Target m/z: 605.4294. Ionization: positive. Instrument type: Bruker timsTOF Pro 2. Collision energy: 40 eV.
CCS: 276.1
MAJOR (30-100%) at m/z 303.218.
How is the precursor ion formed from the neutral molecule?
[2M+H]+
What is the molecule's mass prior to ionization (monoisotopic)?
302.2107
Top-ranked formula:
C17H26N4O
